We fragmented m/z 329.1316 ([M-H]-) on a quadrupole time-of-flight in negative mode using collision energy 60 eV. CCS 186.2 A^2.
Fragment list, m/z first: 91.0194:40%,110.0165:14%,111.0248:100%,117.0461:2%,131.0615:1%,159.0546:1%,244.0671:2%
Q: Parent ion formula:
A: C18H18FN2O3-
Q: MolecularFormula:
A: C18H19FN2O3
Q: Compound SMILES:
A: O=C(Nc1ccc(NC2CCOCC2)cc1)c1c(O)cccc1F
